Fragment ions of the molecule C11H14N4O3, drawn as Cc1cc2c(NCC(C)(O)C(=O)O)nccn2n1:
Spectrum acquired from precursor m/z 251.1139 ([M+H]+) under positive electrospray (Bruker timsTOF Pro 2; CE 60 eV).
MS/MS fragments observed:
Ion m/z:
80.038,92.037,93.045,120.056,132.056,133.064,134.072,147.067
norm. int.:
25.4,37.7,22.2,45.5,23.9,16.7,100.0,39.6
annotation:
-,-,-,C6H6N3+,C7H6N3+,-,C7H8N3+,C7H7N4+
